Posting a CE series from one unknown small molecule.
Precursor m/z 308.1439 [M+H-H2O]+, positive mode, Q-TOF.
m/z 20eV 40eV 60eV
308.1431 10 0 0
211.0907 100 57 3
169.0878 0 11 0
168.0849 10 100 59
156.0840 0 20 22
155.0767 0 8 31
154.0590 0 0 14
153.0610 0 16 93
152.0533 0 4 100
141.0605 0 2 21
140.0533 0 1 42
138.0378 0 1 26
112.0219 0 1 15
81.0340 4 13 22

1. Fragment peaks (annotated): 211.0907 C10H15N2OS+, 112.0219 C5H6NS+, 81.0340 C5H5O+
2. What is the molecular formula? C15H23N3O3S
3. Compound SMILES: COCc1nc(C(=O)N2CC(C)C(N3CCOCC3)C2)cs1
